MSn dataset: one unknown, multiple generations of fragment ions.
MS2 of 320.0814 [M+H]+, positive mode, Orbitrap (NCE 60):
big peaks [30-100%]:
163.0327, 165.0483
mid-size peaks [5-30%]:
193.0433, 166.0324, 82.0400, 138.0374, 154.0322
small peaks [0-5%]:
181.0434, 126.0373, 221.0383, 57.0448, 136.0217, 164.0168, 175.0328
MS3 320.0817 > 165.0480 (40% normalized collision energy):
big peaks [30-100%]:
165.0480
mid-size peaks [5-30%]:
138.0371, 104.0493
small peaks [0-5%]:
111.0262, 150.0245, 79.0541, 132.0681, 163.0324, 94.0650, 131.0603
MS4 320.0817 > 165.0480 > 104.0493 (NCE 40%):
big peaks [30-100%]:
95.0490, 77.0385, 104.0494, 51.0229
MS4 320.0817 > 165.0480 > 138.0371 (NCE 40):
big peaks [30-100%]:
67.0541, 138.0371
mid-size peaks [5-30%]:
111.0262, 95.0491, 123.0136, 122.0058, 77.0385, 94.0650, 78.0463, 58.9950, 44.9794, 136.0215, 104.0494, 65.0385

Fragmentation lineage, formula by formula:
C13H14N5O3S+ -(C5H5N3O3)-> C8H9N2S+ -(CH3NS)-> C7H6N+
C13H14N5O3S+ -(C5H5N3O3)-> C8H9N2S+ -(CHN)-> C7H8NS+
Q: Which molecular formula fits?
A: C13H13N5O3S
Q: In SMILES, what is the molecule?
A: Cc1noc(NC(=O)Cn2cnc3sc(C)c(C)c3c2=O)n1
Q: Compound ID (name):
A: 2-{5,6-dimethyl-4-oxo-3H,4H-thieno[2,3-d]pyrimidin-3-yl}-N-(3-methyl-1,2,4-oxadiazol-5-yl)acetamide
